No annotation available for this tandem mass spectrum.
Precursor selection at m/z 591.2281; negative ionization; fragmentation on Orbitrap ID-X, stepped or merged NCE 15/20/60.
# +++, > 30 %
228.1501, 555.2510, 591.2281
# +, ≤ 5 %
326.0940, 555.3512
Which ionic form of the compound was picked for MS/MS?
[M+Cl]-
Neutral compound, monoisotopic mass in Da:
556.2598
What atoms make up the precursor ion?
C31H33ClFN6O3-
Which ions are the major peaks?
555.2510 C31H32FN6O3-, 228.1501 C14H18N3-
Q: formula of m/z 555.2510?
C31H32FN6O3-
Losses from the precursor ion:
ClH (hydrogen chloride) to 555.2510
Molecular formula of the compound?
C31H33FN6O3
Total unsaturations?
18
What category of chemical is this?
Organoheterocyclic compounds > Azoles > Pyrazoles
Which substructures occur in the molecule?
alcohol, urea, benzene ring, pyrazole, aryl fluoride
Compound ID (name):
Pexmetinib
Which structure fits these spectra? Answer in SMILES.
Cc1ccc(-n2nc(C(C)(C)C)cc2NC(=O)NCc2cc(F)ccc2Oc2ccc3c(cnn3CCO)c2)cc1
